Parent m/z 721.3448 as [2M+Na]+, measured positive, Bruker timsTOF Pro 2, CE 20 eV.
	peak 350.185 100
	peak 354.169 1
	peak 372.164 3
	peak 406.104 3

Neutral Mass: 349.1790
Formula: C21H23N3O2
